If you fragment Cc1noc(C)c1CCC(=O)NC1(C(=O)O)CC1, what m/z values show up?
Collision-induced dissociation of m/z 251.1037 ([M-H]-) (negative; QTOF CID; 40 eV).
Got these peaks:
peaks = [
    (80.0499, 30),
    (82.0658, 27),
    (83.0489, 135),
    (94.0295, 23),
    (95.0365, 36),
    (96.0441, 72),
    (97.0652, 31),
    (100.0396, 1000),
    (106.0651, 51),
    (108.0449, 45),
    (109.0287, 71),
    (124.0767, 24)
]
